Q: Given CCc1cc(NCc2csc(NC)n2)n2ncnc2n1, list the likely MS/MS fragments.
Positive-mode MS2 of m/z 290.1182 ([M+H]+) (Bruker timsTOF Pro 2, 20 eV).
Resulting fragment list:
127.0327:86 164.0935:84 200.0935:4 217.1199:7 290.1185:100
